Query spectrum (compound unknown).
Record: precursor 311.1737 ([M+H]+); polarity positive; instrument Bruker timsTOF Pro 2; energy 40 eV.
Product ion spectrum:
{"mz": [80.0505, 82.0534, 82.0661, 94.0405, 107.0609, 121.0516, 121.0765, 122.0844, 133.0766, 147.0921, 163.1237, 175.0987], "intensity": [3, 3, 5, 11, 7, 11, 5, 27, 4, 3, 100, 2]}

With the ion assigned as [M+H]+, the free molecule has mass 311.1737 - 1.0073 = 310.1664.
Neutral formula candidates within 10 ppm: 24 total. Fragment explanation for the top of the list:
C14H23ClN6 -2.7 ppm, 94%
C15H18N8 +3.2 ppm, 94%
C14H22N4O4 +7.5 ppm, 94%
Tied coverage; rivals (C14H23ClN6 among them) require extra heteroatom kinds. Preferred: C15H18N8, +3.2 ppm, RDBE 11.
So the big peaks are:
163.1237 C10H15N2+, loss of C5H4N6
133.0766 C8H9N2+, loss of C7H10N6
122.0844 C7H10N2+, loss of C8H9N6
121.0765 C7H9N2+, loss of C8H10N6
107.0609 C6H7N2+, loss of C9H12N6
82.0661 C5H8N+, loss of C10H11N7
82.0534 C4H6N2+, loss of C11H13N6
Which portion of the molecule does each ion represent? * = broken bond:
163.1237 *C(c1nccn1C1CC1)C(*)(C)C
122.0844 *C(*)c1nccn1C1CC1
121.0765 *C(*)c1nccn1C1CC1
107.0609 *c1nccn1C1CC1
Identified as 1-cyclopropyl-2-(3,3-dimethyl-1-{[1,2,3,4]tetrazolo[1,5-a]pyrazin-8-yl}azetidin-2-yl)-1H-imidazole (C15H18N8); SMILES: CC1(C)CN(c2nccn3nnnc23)C1c1nccn1C1CC1
